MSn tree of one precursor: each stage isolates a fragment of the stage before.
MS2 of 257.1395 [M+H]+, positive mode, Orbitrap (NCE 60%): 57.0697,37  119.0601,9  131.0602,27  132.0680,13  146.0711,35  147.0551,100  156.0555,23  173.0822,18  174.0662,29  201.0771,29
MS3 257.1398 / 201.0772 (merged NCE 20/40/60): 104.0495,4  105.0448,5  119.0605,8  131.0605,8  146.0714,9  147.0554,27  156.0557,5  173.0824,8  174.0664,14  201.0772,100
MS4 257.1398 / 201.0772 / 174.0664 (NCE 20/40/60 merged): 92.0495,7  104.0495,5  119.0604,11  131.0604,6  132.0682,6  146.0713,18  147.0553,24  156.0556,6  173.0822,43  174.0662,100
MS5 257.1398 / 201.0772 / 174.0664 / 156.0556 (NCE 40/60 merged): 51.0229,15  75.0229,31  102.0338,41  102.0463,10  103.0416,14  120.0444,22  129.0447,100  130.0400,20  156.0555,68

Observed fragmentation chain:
C14H17N4O+, minus C4H8 gives C10H9N4O+, minus CHN gives C9H8N3O+, minus H2O gives C9H6N3+
1. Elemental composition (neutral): C14H16N4O
2. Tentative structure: CC(C)(C)n1cc(-c2cccc3[nH]c(=O)[nH]c23)cn1
3. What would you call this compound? 4-(1-tert-butyl-1H-pyrazol-4-yl)-2,3-dihydro-1H-1,3-benzodiazol-2-one
